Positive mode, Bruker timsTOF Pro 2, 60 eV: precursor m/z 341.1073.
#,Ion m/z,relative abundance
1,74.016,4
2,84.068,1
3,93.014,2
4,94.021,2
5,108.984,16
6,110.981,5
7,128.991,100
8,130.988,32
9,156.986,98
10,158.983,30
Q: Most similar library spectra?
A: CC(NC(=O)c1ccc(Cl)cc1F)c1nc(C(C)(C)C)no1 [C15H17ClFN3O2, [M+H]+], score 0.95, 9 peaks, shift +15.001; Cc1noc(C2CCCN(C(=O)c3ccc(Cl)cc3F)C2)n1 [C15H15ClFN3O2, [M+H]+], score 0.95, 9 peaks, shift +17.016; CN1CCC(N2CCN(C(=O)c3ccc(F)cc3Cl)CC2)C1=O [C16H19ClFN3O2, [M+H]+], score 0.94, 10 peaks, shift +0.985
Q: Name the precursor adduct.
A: [M+H]+
Q: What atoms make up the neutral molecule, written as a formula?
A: C16H18ClFN2O3
Q: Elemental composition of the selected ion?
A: C16H19ClFN2O3+
Q: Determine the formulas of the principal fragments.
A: 156.986 C7H3ClFO+, 128.991 C6H3ClF+, 108.984 C6H2Cl+
Q: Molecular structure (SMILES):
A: CC1CC(N2CCN(C(=O)c3ccc(F)cc3Cl)CC2)C(=O)O1
Q: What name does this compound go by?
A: 3-[4-(2-chloro-4-fluorobenzoyl)piperazin-1-yl]-5-methyloxolan-2-one
